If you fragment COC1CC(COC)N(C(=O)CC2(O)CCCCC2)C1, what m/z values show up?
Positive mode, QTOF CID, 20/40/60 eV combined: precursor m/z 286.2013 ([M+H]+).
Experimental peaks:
                     mz  relative abundance [%]                     ion
                 80.051                       4                  C5H6N+
                 82.066                      13                  C5H8N+
                 95.087                      16                  C7H11+
                114.092                      18                C6H12NO+
                144.102                       3               C7H14NO2+
                146.118                      64               C7H16NO2+
                172.098                       5               C8H14NO3+
                236.166                      21              C14H22NO2+
                268.191                     100              C15H26NO3+
                286.202                       3              C15H28NO4+
Ion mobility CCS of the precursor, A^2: 165.6
